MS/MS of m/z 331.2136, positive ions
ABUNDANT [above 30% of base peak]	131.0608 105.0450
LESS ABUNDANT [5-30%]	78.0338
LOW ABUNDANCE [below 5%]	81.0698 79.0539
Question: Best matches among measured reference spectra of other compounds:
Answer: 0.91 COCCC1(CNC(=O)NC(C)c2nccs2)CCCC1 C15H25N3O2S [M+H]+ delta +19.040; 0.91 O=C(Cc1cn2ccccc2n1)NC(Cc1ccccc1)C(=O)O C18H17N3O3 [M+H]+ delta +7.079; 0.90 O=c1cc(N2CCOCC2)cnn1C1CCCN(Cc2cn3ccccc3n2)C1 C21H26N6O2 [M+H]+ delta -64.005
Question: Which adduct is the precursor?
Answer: [M+H]+
Question: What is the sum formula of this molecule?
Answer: C18H26N4O2
Question: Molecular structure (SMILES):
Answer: N(Cc1cn2ccccc2n1)C(=O)NC1CC(OC(C)C)C1(C)C
Question: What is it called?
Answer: 3-[2,2-dimethyl-3-(propan-2-yloxy)cyclobutyl]-1-({imidazo[1,2-a]pyridin-2-yl}methyl)urea
Question: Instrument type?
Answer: Bruker timsTOF Pro 2
Question: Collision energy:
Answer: 60 eV
Question: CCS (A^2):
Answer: 190.1
